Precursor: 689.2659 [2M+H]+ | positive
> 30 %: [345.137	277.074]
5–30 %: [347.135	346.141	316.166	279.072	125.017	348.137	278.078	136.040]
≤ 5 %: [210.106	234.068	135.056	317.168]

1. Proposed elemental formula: C19H21ClN2O2
2. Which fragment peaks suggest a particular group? 125.017 = chlorobenzyl
3. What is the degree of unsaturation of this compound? 10
4. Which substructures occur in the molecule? amide; benzene ring; pyridine; aryl chloride
5. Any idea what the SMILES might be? C1CCC(N(Cc2ccccc2Cl)C(=O)c2c[nH]c(C)cc2=O)C1
6. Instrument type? Bruker timsTOF Pro 2
7. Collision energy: 20/40/60 eV combined
8. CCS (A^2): 254.8
